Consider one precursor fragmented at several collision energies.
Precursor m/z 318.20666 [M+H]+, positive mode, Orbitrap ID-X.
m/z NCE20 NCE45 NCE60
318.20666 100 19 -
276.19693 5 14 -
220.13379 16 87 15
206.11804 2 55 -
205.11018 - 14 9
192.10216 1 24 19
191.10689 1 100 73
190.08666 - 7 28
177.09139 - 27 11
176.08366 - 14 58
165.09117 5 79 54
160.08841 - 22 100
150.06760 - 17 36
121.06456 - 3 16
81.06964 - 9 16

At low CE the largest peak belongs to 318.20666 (C19H28NO3+); by high CE, 160.08841 (C11H12O+) is largest.
MS2 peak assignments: 276.19693 C17H26NO2+, 220.13379 C13H18NO2+, 206.11804 C12H16NO2+, 205.11018 C12H15NO2+, 192.10216 C11H14NO2+, 191.10689 C12H15O2+, 190.08666 C11H12NO2+, 177.09139 C11H13O2+
Predicted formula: C19H27NO3
Tentative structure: COc1cc2c(cc1OC)C1CC(=O)C(CC(C)C)CN1CC2
